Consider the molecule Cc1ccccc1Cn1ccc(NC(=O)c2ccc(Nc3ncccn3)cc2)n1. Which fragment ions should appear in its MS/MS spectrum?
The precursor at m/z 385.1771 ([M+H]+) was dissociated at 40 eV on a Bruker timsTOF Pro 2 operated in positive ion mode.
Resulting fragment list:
- over 30%: 105.0707 [C8H9+]
- 5 to 30%: 198.0666 [C11H8N3O+]
- up to 5%: 77.0388 [C6H5+], 79.0546 [C6H7+], 103.0551 [C8H7+], 172.0880 [C10H10N3+]
CCS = 202.3
